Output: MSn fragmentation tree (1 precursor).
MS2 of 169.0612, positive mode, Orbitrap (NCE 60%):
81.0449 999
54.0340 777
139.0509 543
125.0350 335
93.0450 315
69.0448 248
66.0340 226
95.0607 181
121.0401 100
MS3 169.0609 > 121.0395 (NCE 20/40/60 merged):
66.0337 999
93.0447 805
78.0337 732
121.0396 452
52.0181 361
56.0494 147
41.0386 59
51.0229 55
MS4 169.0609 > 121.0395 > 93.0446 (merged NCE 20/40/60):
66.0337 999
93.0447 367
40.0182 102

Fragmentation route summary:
C7H9N2O3+ -(CH4O2)-> C6H5N2O+ -(CO)-> C5H5N2+
1. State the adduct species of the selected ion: [M+H]+
2. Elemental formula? C7H8N2O3
3. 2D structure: O=C(O)c1cnc2n1CCOC2
